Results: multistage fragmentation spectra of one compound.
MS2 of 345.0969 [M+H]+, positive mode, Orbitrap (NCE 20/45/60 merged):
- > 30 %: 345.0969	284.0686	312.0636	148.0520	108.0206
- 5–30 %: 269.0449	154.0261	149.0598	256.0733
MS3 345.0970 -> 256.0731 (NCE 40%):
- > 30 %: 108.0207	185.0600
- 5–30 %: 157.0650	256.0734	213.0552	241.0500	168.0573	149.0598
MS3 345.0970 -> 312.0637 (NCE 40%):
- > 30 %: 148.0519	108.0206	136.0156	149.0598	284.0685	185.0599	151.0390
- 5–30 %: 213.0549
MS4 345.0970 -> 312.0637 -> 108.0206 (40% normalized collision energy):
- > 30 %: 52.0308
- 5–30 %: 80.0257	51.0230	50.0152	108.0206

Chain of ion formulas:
C18H17O7+ -(C3H5O3)-> C15H12O4+
C18H17O7+ -(CH5O)-> C17H12O6+ -(C11H8O4)-> C6H4O2+
Give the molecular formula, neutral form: C18H16O7. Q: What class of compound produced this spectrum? O-methylated flavonoids. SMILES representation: COc1ccc(-c2cc(=O)c3c(O)c(OC)c(OC)cc3o2)cc1O. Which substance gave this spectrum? Eupatorin.
